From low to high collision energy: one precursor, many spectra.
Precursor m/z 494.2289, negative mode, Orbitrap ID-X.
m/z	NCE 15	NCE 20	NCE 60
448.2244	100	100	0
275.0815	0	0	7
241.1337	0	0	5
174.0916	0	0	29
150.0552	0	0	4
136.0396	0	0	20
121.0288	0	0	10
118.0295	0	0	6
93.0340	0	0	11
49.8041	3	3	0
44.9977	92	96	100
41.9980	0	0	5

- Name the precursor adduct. [M+HCOO]-
- Which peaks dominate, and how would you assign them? 448.2244 C26H30N3O4-, 174.0916 C11H12NO-, 136.0396 C7H6NO2-, 93.0340 C6H5O-
- Which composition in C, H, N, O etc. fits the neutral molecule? C26H31N3O4
- Substance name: N-[2-(2-METHOXYBENZOYL)-3-(PIPERIDINE-1-CARBONYL)-1,2,3,4-TETRAHYDROISOQUINOLIN-7-YL]PROPANAMIDE
- Identify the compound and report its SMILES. CCC(=O)Nc1ccc2c(c1)CN(C(=O)c1ccccc1OC)C(C(=O)N1CCCCC1)C2
